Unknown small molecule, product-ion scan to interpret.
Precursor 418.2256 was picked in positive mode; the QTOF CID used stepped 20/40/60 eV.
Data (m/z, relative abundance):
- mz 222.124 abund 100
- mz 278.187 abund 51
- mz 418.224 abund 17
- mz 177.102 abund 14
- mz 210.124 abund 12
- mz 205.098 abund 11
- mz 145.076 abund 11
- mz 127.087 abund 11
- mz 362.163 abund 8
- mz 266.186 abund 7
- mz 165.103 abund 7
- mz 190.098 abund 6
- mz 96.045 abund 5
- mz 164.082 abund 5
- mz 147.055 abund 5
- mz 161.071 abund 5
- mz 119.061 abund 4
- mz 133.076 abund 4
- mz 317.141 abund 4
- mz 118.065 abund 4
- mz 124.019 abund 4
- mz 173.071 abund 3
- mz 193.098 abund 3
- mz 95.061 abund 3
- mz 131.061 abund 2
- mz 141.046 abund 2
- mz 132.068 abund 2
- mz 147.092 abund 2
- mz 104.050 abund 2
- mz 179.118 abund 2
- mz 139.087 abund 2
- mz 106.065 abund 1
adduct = [M+H]+
fragments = 278.187 C15H24N3O2+, 222.124 C11H16N3O2+, 177.102 C10H13N2O+
formula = C21H28FN5O3
rdbe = 10
smiles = COCCn1cc(C2C(CNC(=O)c3ccncc3F)CC(=O)N2C(C)(C)C)cn1
